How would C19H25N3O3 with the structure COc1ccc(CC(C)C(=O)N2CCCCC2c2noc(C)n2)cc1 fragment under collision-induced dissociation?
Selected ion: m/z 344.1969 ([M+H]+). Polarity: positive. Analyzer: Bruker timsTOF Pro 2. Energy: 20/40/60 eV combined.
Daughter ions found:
77.039: 4 (C6H5+)
78.046: 3 (C6H6+)
84.081: 78 (C5H10N+)
91.055: 7 (C7H7+)
121.065: 100 (C8H9O+)
149.096: 15 (C10H13O+)
168.113: 71 (C8H14N3O+)
344.197: 6 (C19H26N3O3+)
